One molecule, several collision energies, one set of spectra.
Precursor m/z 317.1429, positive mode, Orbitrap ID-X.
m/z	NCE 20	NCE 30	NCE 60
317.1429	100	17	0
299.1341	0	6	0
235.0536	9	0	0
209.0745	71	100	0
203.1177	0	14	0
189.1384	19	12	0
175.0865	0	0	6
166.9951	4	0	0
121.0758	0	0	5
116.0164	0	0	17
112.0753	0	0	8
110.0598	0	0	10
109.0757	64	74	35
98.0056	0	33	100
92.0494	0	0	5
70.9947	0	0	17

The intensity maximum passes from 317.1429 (C16H21N4OS+) at low energy to 98.0056 (C4H4NS+) at high energy.
ADDUCT	[M+H]+
FRAGMENTS	209.0745 C10H13N2OS+; 203.1177 C12H15N2O+; 189.1384 C12H17N2+; 109.0757 C6H9N2+; 98.0056 C4H4NS+
FORMULA	C16H20N4OS
SMILES	C1CCC(C(=O)Nc2cccc(C)n2)CN1Cc1cscn1
